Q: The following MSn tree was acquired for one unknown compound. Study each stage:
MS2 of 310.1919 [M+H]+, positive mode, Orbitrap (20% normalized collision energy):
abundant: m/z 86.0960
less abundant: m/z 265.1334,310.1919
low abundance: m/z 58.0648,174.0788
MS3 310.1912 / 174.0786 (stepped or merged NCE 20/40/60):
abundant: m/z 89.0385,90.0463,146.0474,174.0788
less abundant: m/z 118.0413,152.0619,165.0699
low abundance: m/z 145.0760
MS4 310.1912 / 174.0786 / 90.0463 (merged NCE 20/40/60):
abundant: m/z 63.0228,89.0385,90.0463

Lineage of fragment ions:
C19H24N3O+, minus C9H14N gives C10H10N2O+, minus C3H4N2O gives C7H6+
1. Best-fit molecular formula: C19H23N3O
2. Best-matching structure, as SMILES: CN(C)CCCOc1nn(Cc2ccccc2)c2ccccc12
3. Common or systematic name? Benzydamine
